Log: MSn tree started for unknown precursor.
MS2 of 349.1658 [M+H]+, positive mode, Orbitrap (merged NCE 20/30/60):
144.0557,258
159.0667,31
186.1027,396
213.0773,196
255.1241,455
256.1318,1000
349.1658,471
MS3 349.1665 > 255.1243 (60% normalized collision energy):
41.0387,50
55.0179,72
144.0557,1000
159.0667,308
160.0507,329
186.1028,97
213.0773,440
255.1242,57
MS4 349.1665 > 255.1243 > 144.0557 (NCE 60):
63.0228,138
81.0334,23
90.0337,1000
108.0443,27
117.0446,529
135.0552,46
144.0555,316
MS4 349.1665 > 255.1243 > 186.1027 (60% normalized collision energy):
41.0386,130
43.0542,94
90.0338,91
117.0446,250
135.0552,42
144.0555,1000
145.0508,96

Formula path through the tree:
C20H21N4O2+ -(C6H6O)-> C14H15N4O+
1. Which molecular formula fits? C20H20N4O2
2. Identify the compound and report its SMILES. c1(-c2ccc3ncn(CCC)c3c2)noc(C(C)Oc2ccccc2)n1
3. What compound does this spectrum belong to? 6-[5-(1-PHENOXYETHYL)-1,2,4-OXADIAZOL-3-YL]-1-PROPYL-1H-1,3-BENZODIAZOLE
